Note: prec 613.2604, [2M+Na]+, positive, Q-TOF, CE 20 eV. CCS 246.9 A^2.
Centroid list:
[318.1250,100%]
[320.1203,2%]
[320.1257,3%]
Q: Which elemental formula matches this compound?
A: C14H21N3O2S
Q: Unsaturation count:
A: 6
